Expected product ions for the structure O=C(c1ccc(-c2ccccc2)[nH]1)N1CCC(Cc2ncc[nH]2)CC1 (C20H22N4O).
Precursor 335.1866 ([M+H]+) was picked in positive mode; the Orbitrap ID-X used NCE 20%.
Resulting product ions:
- >30%: 166.134, 192.113
- 5-30%: 170.060, 335.187
